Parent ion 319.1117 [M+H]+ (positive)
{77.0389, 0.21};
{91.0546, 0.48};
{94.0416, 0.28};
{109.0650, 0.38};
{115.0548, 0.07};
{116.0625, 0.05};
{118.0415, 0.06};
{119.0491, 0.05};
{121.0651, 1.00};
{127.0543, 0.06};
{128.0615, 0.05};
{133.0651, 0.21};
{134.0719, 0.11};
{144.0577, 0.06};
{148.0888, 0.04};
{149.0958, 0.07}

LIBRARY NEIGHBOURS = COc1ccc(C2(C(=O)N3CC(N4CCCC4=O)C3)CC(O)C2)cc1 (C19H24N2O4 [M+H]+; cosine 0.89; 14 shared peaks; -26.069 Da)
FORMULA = C16H18N2O3S
FRAGMENTS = 121.0651 C8H9O+; 109.0650 C7H9O+; 94.0416 C6H6O+; 91.0546 C7H7+; 77.0389 C6H5+
DIAGNOSTIC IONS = 77.0389 = phenyl
SMILES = COc1ccc(C2(C(=O)NCc3nccs3)CC(O)C2)cc1
INSTRUMENT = Bruker timsTOF Pro 2
COLLISION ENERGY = 60 eV
CCS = 179.5
